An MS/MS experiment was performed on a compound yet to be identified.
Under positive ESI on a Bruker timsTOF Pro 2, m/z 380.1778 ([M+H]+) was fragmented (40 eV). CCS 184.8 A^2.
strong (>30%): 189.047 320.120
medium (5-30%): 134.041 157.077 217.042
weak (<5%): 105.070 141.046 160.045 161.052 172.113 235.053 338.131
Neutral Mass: 379.1696
Fragments: 338.131 C19H17FN3O2+, 320.120 C19H15FN3O+, 217.042 C11H6FN2O2+, 189.047 C10H6FN2O+, 105.070 C8H9+
Formula: C22H22FN3O2
Groups: amide, benzene ring, aryl fluoride
Smiles: CCc1ccc(N(C(=O)c2nn(-c3ccc(F)cc3)ccc2=O)C(C)C)cc1
